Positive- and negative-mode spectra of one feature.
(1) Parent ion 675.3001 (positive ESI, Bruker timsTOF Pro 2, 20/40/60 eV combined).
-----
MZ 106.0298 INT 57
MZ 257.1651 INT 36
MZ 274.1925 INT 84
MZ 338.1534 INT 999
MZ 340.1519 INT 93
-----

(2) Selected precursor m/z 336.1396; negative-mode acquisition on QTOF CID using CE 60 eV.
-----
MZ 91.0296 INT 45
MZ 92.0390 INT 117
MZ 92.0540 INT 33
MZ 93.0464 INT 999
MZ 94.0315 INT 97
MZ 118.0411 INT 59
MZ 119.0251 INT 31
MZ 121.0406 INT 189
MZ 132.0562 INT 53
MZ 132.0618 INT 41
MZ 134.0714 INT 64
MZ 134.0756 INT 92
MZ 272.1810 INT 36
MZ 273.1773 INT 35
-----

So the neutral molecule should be 337.1464 from 675.3001 as [2M+H]+, 337.1469 from 336.1396 as [M-H]-.
FORMULA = C16H23N3O3S
FRAGMENTS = from the [2M+H]+ precursor, 338.1534 C16H24N3O3S+, 257.1651 C16H21N2O+, 106.0298 C6H4NO+
SMILES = NS(=O)(=O)c1cc(C(=O)N2CCC(CC3CCCC3)C2)ccn1
NAME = 4-[3-(cyclopentylmethyl)pyrrolidine-1-carbonyl]pyridine-2-sulfonamide
